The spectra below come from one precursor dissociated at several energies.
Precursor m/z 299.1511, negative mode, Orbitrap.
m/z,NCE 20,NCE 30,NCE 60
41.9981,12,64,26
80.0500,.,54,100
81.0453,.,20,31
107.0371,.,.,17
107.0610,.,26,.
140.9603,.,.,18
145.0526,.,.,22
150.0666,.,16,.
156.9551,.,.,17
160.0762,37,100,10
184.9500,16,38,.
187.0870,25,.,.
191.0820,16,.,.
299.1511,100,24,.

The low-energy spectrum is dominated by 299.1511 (C16H19N4O2-), the high-energy spectrum by 80.0500 (C5H6N-).
ADDUCT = [M-H]-
FRAGMENTS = 191.0820 C10H11N2O2-; 187.0870 C11H11N2O-; 160.0762 C10H10NO-; 150.0666 C7H8N3O-; 145.0526 C7H5N4-; 81.0453 C4H5N2-; 80.0500 C5H6N-; 41.9981 CNO-
FORMULA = C16H20N4O2
SMILES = COc1cccc(N2CCN(C(=O)c3[nH]ncc3C)CC2)c1
